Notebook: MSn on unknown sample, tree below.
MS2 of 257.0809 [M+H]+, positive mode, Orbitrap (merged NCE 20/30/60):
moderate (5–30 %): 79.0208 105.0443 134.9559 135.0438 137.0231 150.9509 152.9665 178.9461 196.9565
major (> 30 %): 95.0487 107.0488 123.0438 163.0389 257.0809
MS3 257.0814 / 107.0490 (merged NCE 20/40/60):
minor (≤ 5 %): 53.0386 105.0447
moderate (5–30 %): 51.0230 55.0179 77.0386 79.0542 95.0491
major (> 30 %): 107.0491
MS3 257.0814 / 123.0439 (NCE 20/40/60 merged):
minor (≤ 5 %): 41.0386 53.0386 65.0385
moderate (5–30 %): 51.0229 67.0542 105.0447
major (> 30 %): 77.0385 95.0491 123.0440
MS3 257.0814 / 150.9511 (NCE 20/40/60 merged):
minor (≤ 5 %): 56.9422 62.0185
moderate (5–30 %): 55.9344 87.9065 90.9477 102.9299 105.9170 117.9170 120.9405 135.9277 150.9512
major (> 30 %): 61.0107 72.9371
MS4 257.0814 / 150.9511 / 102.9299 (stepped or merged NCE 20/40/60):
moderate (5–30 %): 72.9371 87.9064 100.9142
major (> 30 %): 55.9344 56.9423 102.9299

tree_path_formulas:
C15H13O4+, minus C8H6O3 gives C7H7O+
C15H13O4+, minus C8H6O2 gives C7H7O2+
Q: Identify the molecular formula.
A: C15H12O4
Q: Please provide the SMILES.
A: O=C1c2ccc(O)cc2OCC1c1ccc(O)cc1
Q: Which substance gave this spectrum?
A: s-dihydrodaidzein
